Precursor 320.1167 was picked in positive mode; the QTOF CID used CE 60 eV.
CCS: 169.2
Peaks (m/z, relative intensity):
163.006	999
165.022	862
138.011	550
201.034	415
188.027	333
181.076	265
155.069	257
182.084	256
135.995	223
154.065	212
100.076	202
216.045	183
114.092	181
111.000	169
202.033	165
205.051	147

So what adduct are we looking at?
[M+H]+
Based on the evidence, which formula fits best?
C16H18ClN3O2
Compound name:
2-{4-acetyl-octahydro-2H-pyrido[4,3-b][1,4]oxazin-6-yl}-4-chlorobenzonitrile
Suggested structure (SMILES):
Clc1ccc(C#N)c(N2CCC3OCCN(C(C)=O)C3C2)c1
